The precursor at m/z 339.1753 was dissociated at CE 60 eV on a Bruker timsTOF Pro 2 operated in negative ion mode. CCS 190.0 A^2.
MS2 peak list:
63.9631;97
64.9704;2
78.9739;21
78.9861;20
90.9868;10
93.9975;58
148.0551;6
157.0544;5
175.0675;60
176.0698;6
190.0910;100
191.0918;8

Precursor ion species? [M-H]-. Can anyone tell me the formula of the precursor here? C17H27N2O3S-. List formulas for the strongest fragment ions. 190.0910 C8H16NO2S-, 175.0675 C7H13NO2S-, 148.0551 C6H12O2S-, 93.9975 CH4NO2S-, 90.9868 C2H3O2S-, 78.9861 CH3O2S-, 78.9739 HNO2S-, 63.9631 O2S-. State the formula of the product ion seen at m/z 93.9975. CH4NO2S-. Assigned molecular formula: C17H28N2O3S. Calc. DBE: 5. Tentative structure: CC1CCC(NS(=O)(=O)CC(=O)NC2C3C4CCC(C4)C23)CC1.
